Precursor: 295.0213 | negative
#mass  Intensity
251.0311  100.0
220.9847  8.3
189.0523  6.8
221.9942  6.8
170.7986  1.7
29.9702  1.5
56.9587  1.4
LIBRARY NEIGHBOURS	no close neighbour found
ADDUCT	[M-H]-
FORMULA	C12H12N2O3S2
FRAGMENTS	251.0311 C11H11N2OS2-; 221.9942 C9H6N2OS2-; 220.9847 C9H5N2OS2-
SMILES	CCC(NC(=O)c1ccc(C(=O)O)s1)c1nccs1
INSTRUMENT	Bruker timsTOF Pro 2
COLLISION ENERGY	20/40/60 eV combined
CCS	241.7
